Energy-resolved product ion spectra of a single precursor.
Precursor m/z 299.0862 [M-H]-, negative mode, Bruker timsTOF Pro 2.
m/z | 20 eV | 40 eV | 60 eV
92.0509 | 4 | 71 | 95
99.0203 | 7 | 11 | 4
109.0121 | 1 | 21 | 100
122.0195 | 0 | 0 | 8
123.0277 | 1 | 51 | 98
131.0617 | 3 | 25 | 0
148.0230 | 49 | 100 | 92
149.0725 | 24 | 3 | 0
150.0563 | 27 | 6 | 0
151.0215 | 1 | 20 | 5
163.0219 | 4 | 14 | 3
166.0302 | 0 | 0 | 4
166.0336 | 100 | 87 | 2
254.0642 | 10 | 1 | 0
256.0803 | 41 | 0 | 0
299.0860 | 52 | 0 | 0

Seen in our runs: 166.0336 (C8H8NOS-) tops the low-energy scan, 109.0121 (C6H5S-) tops the high-energy scan.
Label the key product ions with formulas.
256.0803 C15H14NOS-, 166.0336 C8H8NOS-, 163.0219 C9H7OS-, 151.0215 C8H7OS-, 149.0725 C8H9N2O-, 148.0230 C8H6NS-, 131.0617 C8H7N2-, 123.0277 C7H7S-
Best-fit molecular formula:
C16H16N2O2S
Write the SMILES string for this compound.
Cc1ccc(C(=O)NCC(N)=O)c(Sc2ccccc2)c1
